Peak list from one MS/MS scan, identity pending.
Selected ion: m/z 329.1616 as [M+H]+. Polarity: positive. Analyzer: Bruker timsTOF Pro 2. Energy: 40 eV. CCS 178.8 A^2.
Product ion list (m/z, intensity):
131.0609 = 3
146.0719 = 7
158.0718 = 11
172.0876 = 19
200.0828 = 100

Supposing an [M+H]+ ion, M works out to 329.1616 - 1.0073 = 328.1543 Da.
Formula: C17H20N4O3, +2.4 ppm, RDBE 10 (one of 44 candidates at 10 ppm).
MS2 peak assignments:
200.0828 C11H10N3O+, loss of C6H11NO2
172.0876 C10H10N3+, loss of C7H11NO3
158.0718 C9H8N3+, loss of C8H13NO3
146.0719 C8H8N3+, loss of C9H13NO3
Fragment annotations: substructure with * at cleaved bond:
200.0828 *C(=O)CCc1nncn1-c1ccccc1
172.0876 *CCc1nncn1-c1ccccc1
158.0718 *Cc1nncn1-c1ccccc1
146.0719 *c1nncn1-c1ccccc1
With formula C17H20N4O3, the structure that explains the spectrum is c1(CCC(=O)N2CCC(C)(C(=O)O)C2)nncn1-c1ccccc1.
